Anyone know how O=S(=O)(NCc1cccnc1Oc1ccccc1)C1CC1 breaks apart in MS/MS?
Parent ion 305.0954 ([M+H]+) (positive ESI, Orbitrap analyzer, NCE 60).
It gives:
>30%	129.070	156.081 [C11H10N+]	184.076 [C12H10NO+]
5-30%	91.054	96.044 [C5H6NO+]	128.062	166.065 [C12H8N+]	183.068 [C12H9NO+]
